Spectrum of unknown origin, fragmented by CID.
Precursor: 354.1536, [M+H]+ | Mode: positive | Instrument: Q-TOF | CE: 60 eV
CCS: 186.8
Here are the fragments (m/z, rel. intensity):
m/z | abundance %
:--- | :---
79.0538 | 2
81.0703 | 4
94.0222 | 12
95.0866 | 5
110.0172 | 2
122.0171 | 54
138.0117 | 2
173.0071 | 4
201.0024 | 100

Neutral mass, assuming [M+H]+: 354.1536 - 1.0073 = 353.1463 Da.
Of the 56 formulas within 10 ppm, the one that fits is C18H24FNO3S (+0.7 ppm, RDBE 7).
Key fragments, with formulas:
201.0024 C8H6FO3S+, loss of C10H19N
173.0071 C7H6FO2S+, loss of C11H19NO
122.0171 C7H3FO+, loss of C11H22NO2S
95.0866 C7H11+, loss of C11H14FNO3S
94.0222 C6H3F+, loss of C12H22NO3S
Fragment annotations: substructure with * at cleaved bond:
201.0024 *C(=O)c1cc(S(C)(=O)=O)ccc1F
173.0071 *c1cc(S(C)(=O)=O)ccc1F
122.0171 *C(=O)c1cc(*)ccc1F
95.0866 *C(*)C1CCCCC1
Record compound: 2-cyclohexyl-1-(2-fluoro-5-methanesulfonylbenzoyl)pyrrolidine [C18H24FNO3S] CS(=O)(=O)c1ccc(F)c(C(=O)N2CCCC2C2CCCCC2)c1
